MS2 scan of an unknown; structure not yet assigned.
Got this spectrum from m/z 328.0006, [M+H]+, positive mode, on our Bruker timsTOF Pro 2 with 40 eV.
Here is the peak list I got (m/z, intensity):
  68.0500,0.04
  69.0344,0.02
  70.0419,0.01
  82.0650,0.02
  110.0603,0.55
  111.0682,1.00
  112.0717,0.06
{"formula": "C13H14BrNO2S", "smiles": "c1(CS(=O)Cc2cccc(Br)c2)nc(C)c(C)o1"}
